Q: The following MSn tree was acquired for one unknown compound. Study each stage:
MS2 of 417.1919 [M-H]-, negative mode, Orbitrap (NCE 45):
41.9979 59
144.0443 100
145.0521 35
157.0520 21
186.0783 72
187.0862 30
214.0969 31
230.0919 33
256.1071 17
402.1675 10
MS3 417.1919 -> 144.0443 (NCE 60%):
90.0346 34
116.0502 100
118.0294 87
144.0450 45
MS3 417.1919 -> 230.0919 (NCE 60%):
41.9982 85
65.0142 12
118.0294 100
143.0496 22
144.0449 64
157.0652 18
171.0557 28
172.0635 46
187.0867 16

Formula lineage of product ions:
C24H25N4O3- -(C12H13NO)-> C12H12N3O2-
{"formula": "C24H26N4O3", "class": "Pyrazoles", "smiles": "COc1ccc(-c2n[nH]c(C)c2CC(=O)NCCc2c[nH]c3ccc(OC)cc23)cc1"}
